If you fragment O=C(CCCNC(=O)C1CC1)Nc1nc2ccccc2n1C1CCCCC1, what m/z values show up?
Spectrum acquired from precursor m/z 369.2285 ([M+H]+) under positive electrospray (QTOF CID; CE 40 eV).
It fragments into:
134.0720/1.00
216.1506/0.25
202.0985/0.14
154.0872/0.06
86.0605/0.06
201.1141/0.05
160.0514/0.03
284.1765/0.02
Ion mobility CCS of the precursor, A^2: 190.0
